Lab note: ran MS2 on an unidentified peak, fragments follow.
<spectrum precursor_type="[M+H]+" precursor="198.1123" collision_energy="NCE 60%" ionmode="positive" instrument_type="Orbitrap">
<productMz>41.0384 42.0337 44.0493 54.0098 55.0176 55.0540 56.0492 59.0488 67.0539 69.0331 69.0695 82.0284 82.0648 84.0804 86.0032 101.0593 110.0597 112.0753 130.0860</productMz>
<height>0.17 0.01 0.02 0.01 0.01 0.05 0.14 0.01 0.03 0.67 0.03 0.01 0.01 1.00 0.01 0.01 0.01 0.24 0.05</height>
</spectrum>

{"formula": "C10H15NO3", "smiles": "O=C(O)C1CCCN(C(=O)C2CC2)C1"}
